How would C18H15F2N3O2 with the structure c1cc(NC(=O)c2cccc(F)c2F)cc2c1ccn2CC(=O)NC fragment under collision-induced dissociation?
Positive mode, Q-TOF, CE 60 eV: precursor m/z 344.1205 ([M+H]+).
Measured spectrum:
intense (30-100%): 113.021	141.015. moderate (5-30%): 117.058	118.066	128.050	146.061. faint (0-5%): 91.055	144.069	145.075.
Ion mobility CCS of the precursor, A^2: 175.8
